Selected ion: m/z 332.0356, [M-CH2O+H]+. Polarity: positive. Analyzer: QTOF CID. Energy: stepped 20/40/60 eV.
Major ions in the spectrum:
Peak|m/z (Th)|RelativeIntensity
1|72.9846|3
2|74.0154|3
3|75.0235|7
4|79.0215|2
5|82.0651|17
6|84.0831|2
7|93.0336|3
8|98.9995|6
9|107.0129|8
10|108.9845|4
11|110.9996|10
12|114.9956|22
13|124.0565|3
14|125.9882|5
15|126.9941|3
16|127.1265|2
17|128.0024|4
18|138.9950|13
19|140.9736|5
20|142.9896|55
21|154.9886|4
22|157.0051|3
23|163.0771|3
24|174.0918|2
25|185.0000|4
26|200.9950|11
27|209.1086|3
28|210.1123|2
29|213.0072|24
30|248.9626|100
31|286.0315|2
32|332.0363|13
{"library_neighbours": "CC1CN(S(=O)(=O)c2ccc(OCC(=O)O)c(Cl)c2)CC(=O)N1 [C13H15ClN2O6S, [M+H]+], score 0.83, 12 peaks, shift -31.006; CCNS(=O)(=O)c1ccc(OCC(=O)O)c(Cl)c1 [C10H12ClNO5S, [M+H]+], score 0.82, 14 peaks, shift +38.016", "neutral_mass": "361.0387", "candidate_formulas": "C10H12ClF4N5OS (+0.5 ppm), C14H16ClNO6S (+0.6 ppm), C13H5F2N7O4 (+4.9 ppm), C10H16ClNO11 (-6.4 ppm), C14H13ClFNO7 (+6.7 ppm); 142 CHNOPSFCl formulas within 10 ppm", "formula": "C14H16ClNO6S", "fragments": "248.9626 C8H6ClO5S+; 138.9950 C7H4ClO+; 110.9996 C6H4Cl+; 82.0651 C5H8N+; 75.0235 C6H3+", "rdbe": "7", "smiles": "O=C(O)COc1ccc(S(=O)(=O)NCC2=CCCOC2)cc1Cl"}
